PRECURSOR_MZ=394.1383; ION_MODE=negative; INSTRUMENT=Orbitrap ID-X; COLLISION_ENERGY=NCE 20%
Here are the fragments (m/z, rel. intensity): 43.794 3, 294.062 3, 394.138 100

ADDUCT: [M-H]-
PRECURSOR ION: C19H19F3N3O3-
FORMULA: C19H20F3N3O3
RDBE: 10
SMILES: O=C(NC(CN1CCOCC1)c1ccccc1)c1cc(C(F)(F)F)c[nH]c1=O
